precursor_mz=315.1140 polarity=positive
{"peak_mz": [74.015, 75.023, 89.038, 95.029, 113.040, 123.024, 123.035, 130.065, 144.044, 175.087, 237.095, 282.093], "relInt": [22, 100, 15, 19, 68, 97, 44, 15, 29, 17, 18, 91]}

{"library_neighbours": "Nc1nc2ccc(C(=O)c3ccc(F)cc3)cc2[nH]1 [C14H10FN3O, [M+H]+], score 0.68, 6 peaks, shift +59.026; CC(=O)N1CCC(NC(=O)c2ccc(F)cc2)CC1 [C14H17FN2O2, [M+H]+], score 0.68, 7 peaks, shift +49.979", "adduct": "[M+H]+", "formula": "C17H15FN2O3", "smiles": "ONC(=O)C=Cc1cc(C=CC(=O)c2cccc(F)c2)cn1C", "instrument": "Orbitrap ID-X, MSn scans merged into one pseudo-MS2", "collision_energy": "NCE 20/30/40/60 merged"}
